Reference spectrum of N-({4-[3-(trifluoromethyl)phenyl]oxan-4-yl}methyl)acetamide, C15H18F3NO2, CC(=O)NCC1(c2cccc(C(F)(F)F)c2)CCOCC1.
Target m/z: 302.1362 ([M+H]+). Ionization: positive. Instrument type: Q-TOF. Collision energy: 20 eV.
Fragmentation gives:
302.137 62 C15H19F3NO2+
284.126 6 C15H17F3NO+
282.130 100 C15H18F2NO2+
260.127 41 C13H17F3NO+
243.101 23 C13H14F3O+
242.117 5 C15H16NO2+
240.120 5
238.105 6
225.090 14
223.095 11
222.110 3
213.090 5 C12H12F3+
200.108 2
199.074 6 C13H11O2+
197.058 7 C11H8F3+
191.088 3
179.068 2
173.059 8
159.043 7
154.087 13 C8H12NO2+
CCS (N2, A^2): 166.1
